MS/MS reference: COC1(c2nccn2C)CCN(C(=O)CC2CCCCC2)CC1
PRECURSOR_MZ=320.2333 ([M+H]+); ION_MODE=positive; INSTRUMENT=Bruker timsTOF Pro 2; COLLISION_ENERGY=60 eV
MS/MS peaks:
164.119:2 135.092:100 133.076:5 123.092:10 120.069:29 119.061:7 109.076:7 107.061:3 97.102:4 96.069:3 95.061:6 83.061:11 82.066:8
Collision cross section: 176.5
